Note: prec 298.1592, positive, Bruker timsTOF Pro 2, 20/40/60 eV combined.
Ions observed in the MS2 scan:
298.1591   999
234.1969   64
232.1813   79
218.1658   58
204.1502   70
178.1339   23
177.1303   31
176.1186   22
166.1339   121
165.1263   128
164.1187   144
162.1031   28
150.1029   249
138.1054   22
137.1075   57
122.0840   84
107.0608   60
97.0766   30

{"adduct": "[M+H]+", "neutral_mass": "297.1511", "precursor_ion": "C14H24N3O2S+", "fragments": "234.1969 C14H24N3+; 232.1813 C14H22N3+; 204.1502 C12H18N3+; 166.1339 C9H16N3+; 164.1187 C9H14N3+; 150.1029 C8H12N3+; 122.0840 C7H10N2+; 107.0608 C6H7N2+", "neutral_losses": "O2S (sulfur dioxide) to 234.1969", "formula": "C14H23N3O2S", "rdbe": "5", "groups": "aniline nitrogen; pyrimidine", "smiles": "CCc1cc(N2CCC(C)(C)S(=O)(=O)CC2)nc(C)n1"}
